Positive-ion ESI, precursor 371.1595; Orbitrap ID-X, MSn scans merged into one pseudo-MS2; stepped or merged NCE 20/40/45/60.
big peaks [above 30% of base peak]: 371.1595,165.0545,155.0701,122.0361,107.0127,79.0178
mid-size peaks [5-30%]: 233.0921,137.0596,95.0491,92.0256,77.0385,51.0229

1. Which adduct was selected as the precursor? [M+H]+
2. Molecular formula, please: C20H22N2O5
3. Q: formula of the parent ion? C20H23N2O5+
4. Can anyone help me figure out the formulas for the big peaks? 165.0545 C9H9O3+; 137.0596 C8H9O2+; 122.0361 C7H6O2+; 95.0491 C6H7O+; 51.0229 C4H3+
5. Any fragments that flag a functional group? 77.0385 = phenyl
6. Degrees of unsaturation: 11
7. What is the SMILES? COc1cc(OC)cc(C(=O)Nc2ccc(N3CCCC3=O)c(OC)c2)c1
